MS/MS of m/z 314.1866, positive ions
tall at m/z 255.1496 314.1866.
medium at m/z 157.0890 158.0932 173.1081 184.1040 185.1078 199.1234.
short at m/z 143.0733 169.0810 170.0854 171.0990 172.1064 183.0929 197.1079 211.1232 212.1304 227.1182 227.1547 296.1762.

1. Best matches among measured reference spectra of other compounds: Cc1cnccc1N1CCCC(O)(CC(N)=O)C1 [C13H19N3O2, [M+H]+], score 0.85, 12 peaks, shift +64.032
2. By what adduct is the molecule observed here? [M+H]+
3. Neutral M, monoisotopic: 313.1790
4. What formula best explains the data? C18H23N3O2
5. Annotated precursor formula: C18H24N3O2+
6. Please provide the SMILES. CCc1cc(N2CCCC(O)(CC(N)=O)C2)c2ccccc2n1
7. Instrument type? Bruker timsTOF Pro 2
8. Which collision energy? stepped 20/40/60 eV
9. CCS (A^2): 173.3
